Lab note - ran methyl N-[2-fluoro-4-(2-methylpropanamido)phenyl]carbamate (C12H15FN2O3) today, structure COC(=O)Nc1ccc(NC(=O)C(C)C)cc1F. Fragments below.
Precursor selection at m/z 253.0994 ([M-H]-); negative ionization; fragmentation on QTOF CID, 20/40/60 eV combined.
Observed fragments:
77.015	4
103.030	12
123.036	4
124.045	6
151.032	54
175.015	3
178.066	3
183.057	6
194.086	13
221.074	78
253.100	100
Ion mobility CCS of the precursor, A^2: 161.2
